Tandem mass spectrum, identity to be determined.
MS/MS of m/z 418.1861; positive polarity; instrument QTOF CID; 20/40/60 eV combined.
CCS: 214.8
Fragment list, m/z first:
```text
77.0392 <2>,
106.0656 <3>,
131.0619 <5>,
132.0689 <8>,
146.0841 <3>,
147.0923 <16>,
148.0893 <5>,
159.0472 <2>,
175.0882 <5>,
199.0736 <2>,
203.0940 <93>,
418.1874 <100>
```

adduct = [M+H]+
fragments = 203.0940 C10H11N4O+
formula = C21H22F3N5O
rdbe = 12
groups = amide, benzene ring, pyrazole, trifluoromethyl
smiles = Cc1nn(C)c(C)c1-c1cc(C(=O)NC2CC(c3ccc(C(F)(F)F)cc3)C2)[nH]n1
name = 1',3',5'-trimethyl-N-[(1r,3r)-3-[4-(trifluoromethyl)phenyl]cyclobutyl]-1H,1'H-[3,4'-bipyrazole]-5-carboxamide
